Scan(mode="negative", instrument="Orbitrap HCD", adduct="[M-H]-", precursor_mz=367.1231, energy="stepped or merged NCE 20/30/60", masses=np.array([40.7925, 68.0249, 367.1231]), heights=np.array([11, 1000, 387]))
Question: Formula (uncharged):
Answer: C19H20N4O2S
Question: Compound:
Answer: N-{4-[(1H-1,2,4-TRIAZOL-1-YL)METHYL]PHENYL}-5,6,7,8-TETRAHYDRONAPHTHALENE-2-SULFONAMIDE
Question: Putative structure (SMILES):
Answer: c12ccc(S(=O)(=O)Nc3ccc(Cn4cncn4)cc3)cc1CCCC2
